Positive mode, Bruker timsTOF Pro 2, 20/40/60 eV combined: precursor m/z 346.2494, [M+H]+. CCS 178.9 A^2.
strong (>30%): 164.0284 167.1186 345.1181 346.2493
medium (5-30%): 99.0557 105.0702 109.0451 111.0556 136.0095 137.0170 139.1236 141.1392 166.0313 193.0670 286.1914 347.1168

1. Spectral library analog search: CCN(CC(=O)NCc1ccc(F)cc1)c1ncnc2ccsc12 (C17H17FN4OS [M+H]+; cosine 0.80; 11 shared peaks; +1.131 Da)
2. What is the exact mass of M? 345.2416
3. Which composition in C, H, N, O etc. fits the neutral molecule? C20H31N3O2
4. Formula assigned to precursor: C20H32N3O2+
5. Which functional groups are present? tertiary amine; urea; benzene ring; pyrrolidine
6. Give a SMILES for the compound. CC(C)OCc1cccc(CNC(=O)N2CCC3CCC(C2)N3C)c1
